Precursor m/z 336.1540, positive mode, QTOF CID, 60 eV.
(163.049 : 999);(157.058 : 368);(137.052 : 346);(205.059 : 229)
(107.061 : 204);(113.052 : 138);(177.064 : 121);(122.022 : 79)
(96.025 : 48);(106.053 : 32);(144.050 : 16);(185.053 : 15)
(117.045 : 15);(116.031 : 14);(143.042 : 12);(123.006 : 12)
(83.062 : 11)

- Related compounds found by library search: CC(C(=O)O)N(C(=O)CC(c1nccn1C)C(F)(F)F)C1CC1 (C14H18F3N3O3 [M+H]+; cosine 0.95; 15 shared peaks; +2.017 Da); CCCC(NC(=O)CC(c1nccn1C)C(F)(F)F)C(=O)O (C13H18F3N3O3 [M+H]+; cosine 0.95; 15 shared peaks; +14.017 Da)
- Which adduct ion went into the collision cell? [M+H]+
- Which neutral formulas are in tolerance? C14H20F3N3O3 (+3.1 ppm), C11H25Cl2F2N5 (+3.6 ppm), C12H17F4N7 (-4.3 ppm), C8H23ClFN7O4 (-5.0 ppm); 45 CHNOPSFCl formulas within 10 ppm
- What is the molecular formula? C14H20F3N3O3
- Which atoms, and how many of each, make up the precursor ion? C14H21F3N3O3+
- Annotate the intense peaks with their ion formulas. 205.059 C8H8F3N2O+; 177.064 C7H8F3N2+; 163.049 C6H6F3N2+
- How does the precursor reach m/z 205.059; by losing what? C6H13NO2
- Substructure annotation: carboxylic acid, amide, imidazole, trifluoromethyl
- Canonical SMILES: CC(C)CC(NC(=O)CC(c1nccn1C)C(F)(F)F)C(=O)O
